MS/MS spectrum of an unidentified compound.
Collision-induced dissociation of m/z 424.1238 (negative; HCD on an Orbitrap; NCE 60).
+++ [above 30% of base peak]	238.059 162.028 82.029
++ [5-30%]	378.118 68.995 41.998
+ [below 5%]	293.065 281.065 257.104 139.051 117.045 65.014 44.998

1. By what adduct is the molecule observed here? [M+HCOO]-
2. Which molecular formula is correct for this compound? C17H16F3N5O2
3. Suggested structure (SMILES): O=C1CC(CNC(=O)c2cccc(Nc3nccc(C(F)(F)F)n3)c2)CN1
